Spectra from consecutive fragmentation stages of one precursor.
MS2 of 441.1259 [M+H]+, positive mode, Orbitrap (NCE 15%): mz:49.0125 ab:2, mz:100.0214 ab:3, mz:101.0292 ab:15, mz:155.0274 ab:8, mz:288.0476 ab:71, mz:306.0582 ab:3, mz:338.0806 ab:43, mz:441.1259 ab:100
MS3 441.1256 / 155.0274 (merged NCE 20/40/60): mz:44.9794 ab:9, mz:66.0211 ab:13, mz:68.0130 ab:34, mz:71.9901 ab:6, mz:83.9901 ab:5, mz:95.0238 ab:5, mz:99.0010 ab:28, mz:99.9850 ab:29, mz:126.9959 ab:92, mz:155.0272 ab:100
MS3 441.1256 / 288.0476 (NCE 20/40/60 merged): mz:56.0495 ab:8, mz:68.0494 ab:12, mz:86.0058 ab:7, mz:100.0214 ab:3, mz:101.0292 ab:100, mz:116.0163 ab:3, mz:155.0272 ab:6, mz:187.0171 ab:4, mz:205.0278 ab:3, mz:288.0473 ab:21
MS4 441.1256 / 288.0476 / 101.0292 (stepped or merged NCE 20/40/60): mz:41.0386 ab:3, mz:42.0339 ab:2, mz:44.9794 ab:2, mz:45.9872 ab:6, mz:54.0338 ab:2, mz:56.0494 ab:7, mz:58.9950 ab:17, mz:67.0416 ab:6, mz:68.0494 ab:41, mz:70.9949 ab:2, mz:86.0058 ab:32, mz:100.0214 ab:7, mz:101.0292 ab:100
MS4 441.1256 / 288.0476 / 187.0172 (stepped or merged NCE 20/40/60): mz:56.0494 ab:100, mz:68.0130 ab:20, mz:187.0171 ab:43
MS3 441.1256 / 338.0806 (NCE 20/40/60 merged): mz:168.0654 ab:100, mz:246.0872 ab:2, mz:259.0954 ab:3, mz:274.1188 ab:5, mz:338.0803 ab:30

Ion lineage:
C18H25N4O5S2+, minus C4H9NS gives C14H16N3O5S+
Formula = C18H24N4O5S2
Name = N-(3,5-DIMETHOXYPHENYL)-1-ETHYL-3-(THIOMORPHOLINE-4-SULFONYL)-1H-PYRAZOLE-4-CARBOXAMIDE
Smiles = CCn1cc(C(=O)Nc2cc(OC)cc(OC)c2)c(S(=O)(=O)N2CCSCC2)n1
